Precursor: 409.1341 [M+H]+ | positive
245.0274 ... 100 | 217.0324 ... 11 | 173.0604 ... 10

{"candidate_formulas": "C19H22F5O2P (-2.3 ppm), C21H20N4O3S (+3.0 ppm), C19H22F2N4S2 (+3.5 ppm); 197 CHNOPSFCl formulas within 10 ppm", "formula": "C21H20N4O3S", "fragments": "245.0274 C13H9O3S+; 217.0324 C12H9O2S+", "groups": "amide, benzene ring, piperazine, thiophene, pyrimidine", "smiles": "O=C(c1ccc(-c2ccc3c(c2)OCCO3)s1)N1CCN(c2ncccn2)CC1", "instrument": "Bruker timsTOF Pro 2", "collision_energy": "40 eV", "ccs": "198.3"}
